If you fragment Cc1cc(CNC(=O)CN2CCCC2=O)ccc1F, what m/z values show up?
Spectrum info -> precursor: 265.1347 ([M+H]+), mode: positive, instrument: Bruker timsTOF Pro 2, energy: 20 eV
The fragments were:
>30%: 98.0610 [C5H8NO+] 123.0611 [C8H8F+] 126.0558 [C6H8NO2+]
